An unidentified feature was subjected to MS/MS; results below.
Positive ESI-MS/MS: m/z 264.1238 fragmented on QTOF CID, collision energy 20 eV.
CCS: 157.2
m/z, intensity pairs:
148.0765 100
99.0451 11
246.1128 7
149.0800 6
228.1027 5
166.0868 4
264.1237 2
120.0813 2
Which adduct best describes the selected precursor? [M+H]+. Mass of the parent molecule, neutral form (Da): 263.1158. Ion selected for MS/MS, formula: C14H18NO4+. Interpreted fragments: 246.1128 C14H16NO3+, 228.1027 C14H14NO2+, 166.0868 C9H12NO2+, 148.0765 C9H10NO+, 99.0451 C5H7O2+. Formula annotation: C14H17NO4. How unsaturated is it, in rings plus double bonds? 7. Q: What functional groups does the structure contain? carboxylic acid; amide; benzene ring. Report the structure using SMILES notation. O=C(O)CCc1cccc(NC(=O)C2CCOC2)c1.
